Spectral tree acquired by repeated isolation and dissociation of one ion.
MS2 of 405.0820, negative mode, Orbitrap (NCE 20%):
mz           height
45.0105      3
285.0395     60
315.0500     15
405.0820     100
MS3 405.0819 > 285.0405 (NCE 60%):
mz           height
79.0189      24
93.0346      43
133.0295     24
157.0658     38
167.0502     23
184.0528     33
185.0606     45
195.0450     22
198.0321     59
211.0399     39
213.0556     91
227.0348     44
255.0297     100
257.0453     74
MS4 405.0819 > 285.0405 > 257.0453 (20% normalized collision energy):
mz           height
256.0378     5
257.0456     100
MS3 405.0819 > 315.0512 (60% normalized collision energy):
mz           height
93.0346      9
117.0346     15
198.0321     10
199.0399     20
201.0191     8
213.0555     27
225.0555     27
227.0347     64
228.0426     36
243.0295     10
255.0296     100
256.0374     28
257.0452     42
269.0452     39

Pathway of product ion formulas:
C19H17O10- -(C4H8O4)-> C15H9O6- -(CO)-> C14H9O5-
C19H17O10- -(C3H6O3)-> C16H11O7-
Adduct	[M-H]-
Formula	C19H18O10
Class	Benzopyrans
Smiles	c1(O)cc2oc3ccc(O)cc3c(=O)c2c(O)c1C1OC(CO)C(O)C(O)C1O
Name	Neolancerin
Reported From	Hypericum sampsonii
